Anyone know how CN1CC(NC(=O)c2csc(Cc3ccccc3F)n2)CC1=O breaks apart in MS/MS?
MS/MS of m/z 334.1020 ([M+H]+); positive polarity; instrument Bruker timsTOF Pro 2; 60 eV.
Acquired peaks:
(70.066, 46)
(98.060, 999)
(109.045, 456)
(141.017, 76)
(152.009, 543)
(191.021, 67)
(192.028, 62)
(220.023, 156)
